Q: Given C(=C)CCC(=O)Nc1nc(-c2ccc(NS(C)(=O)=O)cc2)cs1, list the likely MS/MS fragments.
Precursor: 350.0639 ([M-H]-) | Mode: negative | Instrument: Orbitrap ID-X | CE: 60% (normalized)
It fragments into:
strong (>30%): 123.0563
medium (5-30%): 190.0446 189.0369 148.0226 147.0148 117.0457
weak (<5%): 188.0290 65.0141
